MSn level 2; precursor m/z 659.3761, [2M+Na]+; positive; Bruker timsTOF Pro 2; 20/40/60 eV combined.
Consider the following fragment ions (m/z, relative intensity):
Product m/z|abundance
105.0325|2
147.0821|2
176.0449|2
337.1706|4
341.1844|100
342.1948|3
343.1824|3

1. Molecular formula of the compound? C18H26N2O3
2. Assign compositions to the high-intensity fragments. 341.1844 C18H26N2NaO3+
3. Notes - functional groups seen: amide, pyridine, morpholine
4. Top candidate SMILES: CCc1cccc(C(=O)N2CC(C)OC3(CCOC(C)C3)C2)n1
